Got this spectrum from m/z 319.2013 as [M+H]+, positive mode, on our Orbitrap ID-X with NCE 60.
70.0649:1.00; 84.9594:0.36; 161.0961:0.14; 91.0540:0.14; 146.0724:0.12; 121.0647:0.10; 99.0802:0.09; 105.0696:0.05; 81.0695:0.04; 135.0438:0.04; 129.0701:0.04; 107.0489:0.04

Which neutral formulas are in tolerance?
C8H24F2N8O3 (+0.3 ppm), C18H26N2O3 (-1.0 ppm), C13H27ClN6O (+1.7 ppm), C11H26N8OS (-3.2 ppm); 10 CHNOPSFCl formulas within 5 ppm
Provide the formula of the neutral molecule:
C18H26N2O3
Interpreted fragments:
161.0961 C11H13O+, 146.0724 C10H10O+, 121.0647 C8H9O+, 91.0540 C7H7+, 70.0649 C4H8N+
Motif-indicating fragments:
91.0540 = benzyl/tropylium; 70.0649 = pyrrolinium (proline/pyrrolidine immonium)
Detected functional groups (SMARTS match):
methoxy, urea, benzene ring, pyrrolidine
Tentative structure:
COc1ccc(C2CCCN2C(=O)NCC2CCOCC2)cc1
